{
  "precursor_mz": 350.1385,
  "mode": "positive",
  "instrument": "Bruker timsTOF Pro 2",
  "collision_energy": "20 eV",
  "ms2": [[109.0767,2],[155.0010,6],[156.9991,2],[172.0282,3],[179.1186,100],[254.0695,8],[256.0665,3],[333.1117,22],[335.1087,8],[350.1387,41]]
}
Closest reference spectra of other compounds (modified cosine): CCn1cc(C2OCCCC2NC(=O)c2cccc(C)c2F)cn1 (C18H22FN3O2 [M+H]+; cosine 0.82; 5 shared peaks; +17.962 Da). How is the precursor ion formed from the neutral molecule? [M+H]+. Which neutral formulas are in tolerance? C8H22Cl2FN9O (+1.1 ppm), C16H20ClN5O2 (+1.9 ppm), C13H24Cl2F3N3 (+3.7 ppm), C14H21F6NS (+3.8 ppm), C13H23F4NO3S (-6.5 ppm); 71 CHNOPSFCl formulas within 10 ppm. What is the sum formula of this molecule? C16H20ClN5O2. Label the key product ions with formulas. 333.1117 C16H18ClN4O2+, 254.0695 C11H13ClN3O2+, 179.1186 C10H15N2O+. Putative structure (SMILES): C(C)n1cc(C2OCCCC2Nc2ncc(C(N)=O)cc2Cl)cn1.
